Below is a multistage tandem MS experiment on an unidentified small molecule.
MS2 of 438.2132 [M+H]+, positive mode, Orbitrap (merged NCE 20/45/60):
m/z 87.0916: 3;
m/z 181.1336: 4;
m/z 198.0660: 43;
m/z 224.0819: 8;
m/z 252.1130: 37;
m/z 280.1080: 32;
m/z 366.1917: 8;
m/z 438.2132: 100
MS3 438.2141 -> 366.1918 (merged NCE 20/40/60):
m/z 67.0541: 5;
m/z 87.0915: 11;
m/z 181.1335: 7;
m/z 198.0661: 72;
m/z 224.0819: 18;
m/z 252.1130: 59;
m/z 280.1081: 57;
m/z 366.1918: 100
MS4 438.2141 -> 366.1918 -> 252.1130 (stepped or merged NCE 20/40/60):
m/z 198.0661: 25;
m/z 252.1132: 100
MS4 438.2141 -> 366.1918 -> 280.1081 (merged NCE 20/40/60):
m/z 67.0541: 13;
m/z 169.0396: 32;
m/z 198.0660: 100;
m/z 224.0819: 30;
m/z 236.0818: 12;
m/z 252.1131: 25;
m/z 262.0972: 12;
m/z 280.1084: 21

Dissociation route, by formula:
C23H28N5O4+ -(C3H4O2)-> C20H24N5O2+ -(C5H10N2O)-> C15H14N3O+
C23H28N5O4+ -(C3H4O2)-> C20H24N5O2+ -(C4H10N2)-> C16H14N3O2+
Formula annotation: C23H27N5O4. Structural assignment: CCOC(=O)N1CCN(C(=O)C2CCN(c3ncnc4c3oc3ccccc34)CC2)CC1.
